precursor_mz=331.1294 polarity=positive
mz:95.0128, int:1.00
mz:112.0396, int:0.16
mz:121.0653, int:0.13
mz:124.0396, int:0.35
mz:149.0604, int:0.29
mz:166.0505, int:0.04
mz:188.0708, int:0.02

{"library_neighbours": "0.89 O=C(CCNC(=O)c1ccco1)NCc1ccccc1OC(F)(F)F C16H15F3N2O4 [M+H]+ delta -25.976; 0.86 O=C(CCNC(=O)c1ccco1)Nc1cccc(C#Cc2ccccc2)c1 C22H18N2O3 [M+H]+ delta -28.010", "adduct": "[M+H]+", "formula": "C17H18N2O5", "fragments": "166.0505 C8H8NO3+, 149.0604 C9H9O2+, 124.0396 C6H6NO2+, 121.0653 C8H9O+, 112.0396 C5H6NO2+, 95.0128 C5H3O2+", "smiles": "COC(=O)c1ccc(CNC(=O)CCNC(=O)c2ccco2)cc1", "instrument": "Bruker timsTOF Pro 2", "collision_energy": "40 eV", "ccs": "185.3"}
